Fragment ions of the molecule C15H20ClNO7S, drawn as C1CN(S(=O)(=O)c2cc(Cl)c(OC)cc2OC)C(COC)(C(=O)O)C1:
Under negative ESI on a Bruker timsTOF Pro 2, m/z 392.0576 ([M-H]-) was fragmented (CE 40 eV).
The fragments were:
m/z 268.9902 | 0.04 / 249.9954 | 0.06 [C8H9ClNO4S-] / 234.9847 | 0.26 [C8H8ClO4S-] / 204.9737 | 0.06 [C7H6ClO3S-] / 171.0676 | 0.03 / 171.0224 | 1.00 [C8H8ClO2-] / 154.9904 | 0.03 [C7H4ClO2-] / 141.0116 | 0.64 [C7H6ClO-] / 111.0028 | 0.02 / 63.9636 | 0.06 [O2S-].
Ion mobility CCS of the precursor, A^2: 181.3
